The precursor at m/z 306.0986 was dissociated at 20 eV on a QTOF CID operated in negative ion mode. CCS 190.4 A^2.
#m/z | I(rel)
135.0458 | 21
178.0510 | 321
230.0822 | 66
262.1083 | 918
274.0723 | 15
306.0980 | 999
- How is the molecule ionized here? [M-H]-
- Chemical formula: C15H17NO6
- Predicted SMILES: COC1(C(=O)O)CCN(C(=O)c2ccc3c(c2)OCCO3)C1
- So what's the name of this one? 1-(2,3-dihydro-1,4-benzodioxine-6-carbonyl)-3-methoxypyrrolidine-3-carboxylic acid
